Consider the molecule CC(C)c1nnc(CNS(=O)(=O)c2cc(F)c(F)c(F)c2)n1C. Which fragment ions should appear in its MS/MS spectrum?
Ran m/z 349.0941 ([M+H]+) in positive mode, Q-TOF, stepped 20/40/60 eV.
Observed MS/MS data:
349.095 ... 100
153.114 ... 17
139.098 ... 44
138.103 ... 12
126.103 ... 7
126.090 ... 14
124.088 ... 5
112.086 ... 3
111.079 ... 5
111.067 ... 12
110.072 ... 13
97.064 ... 3
